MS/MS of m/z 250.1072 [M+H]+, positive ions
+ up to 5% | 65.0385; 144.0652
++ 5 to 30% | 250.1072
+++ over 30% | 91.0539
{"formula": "C13H15NO4", "diagnostic_ions": "91.0539 = benzyl/tropylium", "smiles": "CC1OCC(=O)N(Cc2ccccc2)C1C(=O)O", "instrument": "Orbitrap ID-X", "collision_energy": "NCE 15/20/30/60 merged"}
